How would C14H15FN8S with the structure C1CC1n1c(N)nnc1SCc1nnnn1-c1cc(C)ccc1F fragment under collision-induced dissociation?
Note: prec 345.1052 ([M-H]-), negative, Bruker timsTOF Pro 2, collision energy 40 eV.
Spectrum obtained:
mz,intensity
81.045,34
125.999,119
149.053,999
154.030,54
167.036,20
